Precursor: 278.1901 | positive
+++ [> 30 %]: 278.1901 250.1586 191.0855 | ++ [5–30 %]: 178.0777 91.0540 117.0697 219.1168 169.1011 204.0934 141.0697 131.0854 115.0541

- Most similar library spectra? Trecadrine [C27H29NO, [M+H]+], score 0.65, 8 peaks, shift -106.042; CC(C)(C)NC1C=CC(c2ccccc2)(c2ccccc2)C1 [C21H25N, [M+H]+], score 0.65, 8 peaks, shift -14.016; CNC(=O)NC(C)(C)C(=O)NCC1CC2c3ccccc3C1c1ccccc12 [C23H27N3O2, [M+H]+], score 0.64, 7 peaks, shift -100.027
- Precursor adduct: [M+H]+
- Deduce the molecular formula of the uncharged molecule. C20H23N
- Can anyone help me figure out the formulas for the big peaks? 250.1586 C18H20N+; 219.1168 C17H15+; 204.0934 C16H12+; 191.0855 C15H11+; 178.0777 C14H10+; 169.1011 C13H13+; 117.0697 C9H9+; 91.0540 C7H7+
- Identify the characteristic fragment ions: 91.0540 = benzyl/tropylium
- Into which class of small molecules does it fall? Benzenoids > Anthracenes
- Groups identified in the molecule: secondary amine, benzene ring
- What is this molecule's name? maprotiline
- Deduced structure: CNCCCC12CCC(c3ccccc31)c1ccccc12
- Which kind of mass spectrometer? Orbitrap ID-X
- CE: merged NCE 20/30/60
